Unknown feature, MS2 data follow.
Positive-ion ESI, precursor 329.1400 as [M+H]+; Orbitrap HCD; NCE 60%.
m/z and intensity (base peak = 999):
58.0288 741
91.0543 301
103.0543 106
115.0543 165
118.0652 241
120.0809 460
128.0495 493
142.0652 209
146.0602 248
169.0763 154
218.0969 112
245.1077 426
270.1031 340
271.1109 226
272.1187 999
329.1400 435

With [M+H]+ as the ion type, we get M = 329.1400 - 1.0073 = 328.1327.
28 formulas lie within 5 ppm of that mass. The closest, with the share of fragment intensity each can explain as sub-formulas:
C20H16N4O +1.0 ppm, 100%
C12H17F5N4O +1.4 ppm, 69%
C10H14F2N10O +2.2 ppm, 98%
C12H20N6O3S +2.9 ppm, 97%
C15H16F4N4 +4.9 ppm, 73%
C20H16N4O (+1.0 ppm, RDBE 15) gives the best fit to the product ions.
Can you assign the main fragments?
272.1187 C18H14N3+, loss of C2H3NO
270.1031 C18H12N3+, loss of C2H5NO
118.0652 C8H8N+, loss of C12H9N3O
58.0288 C2H4NO+, loss of C18H13N3
Taken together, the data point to AZ32 (C20H16N4O; CNC(=O)c1ccc(-c2cnc3cnc(-c4ccccc4)cn23)cc1).
